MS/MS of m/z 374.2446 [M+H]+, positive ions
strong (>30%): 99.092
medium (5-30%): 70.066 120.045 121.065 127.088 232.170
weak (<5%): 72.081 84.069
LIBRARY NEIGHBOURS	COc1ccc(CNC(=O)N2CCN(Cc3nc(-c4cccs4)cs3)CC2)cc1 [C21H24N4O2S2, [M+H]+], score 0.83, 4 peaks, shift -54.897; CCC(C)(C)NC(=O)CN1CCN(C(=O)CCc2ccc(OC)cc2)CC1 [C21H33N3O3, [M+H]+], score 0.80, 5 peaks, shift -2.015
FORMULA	C21H31N3O3
FRAGMENTS	121.065 C8H9O+; 120.045 C7H6NO+; 99.092 C5H11N2+
DIAGNOSTIC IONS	121.065 = methoxybenzyl
NAME	4-(2-{4-[2-(4-methoxyphenyl)ethyl]piperidin-1-yl}-2-oxoethyl)-1-methylpiperazin-2-one
SMILES	COc1ccc(CCC2CCN(C(=O)CN3CCN(C)C(=O)C3)CC2)cc1
INSTRUMENT	Bruker timsTOF Pro 2
COLLISION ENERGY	60 eV
CCS	194.9
